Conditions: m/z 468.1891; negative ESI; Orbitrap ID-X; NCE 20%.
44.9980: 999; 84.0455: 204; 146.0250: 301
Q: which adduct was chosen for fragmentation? [M+HCOO]-. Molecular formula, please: C22H25N5O4. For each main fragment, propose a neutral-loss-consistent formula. 146.0250 C8H4NO2-, 84.0455 C4H6NO-. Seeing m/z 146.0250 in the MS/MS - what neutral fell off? C15H22N4O4. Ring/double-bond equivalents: 13. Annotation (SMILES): CN1C(=O)CC(CNC(=O)CCCN2C(=O)c3ccccc3C2=O)C1c1nccn1C.
